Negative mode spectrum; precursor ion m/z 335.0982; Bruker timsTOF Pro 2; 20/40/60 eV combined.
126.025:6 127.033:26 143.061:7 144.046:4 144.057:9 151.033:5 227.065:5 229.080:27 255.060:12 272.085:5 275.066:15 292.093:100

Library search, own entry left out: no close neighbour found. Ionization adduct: [M-H]-. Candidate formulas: C15H17FN4O2S (-0.4 ppm), C13H11F3N8 (-1.2 ppm), C15H22F2O2S2 (+7.6 ppm), C11H17FN4O7 (-7.9 ppm), C12H21ClN4O3S (+9.5 ppm); 81 CHNOPSFCl formulas within 10 ppm. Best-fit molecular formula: C15H17FN4O2S. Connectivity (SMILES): Cc1nc(NC(=O)CC(NC(N)=O)c2ccccc2F)sc1C. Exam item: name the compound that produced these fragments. 3-(carbamoylamino)-N-(4,5-dimethyl-1,3-thiazol-2-yl)-3-(2-fluorophenyl)propanamide.
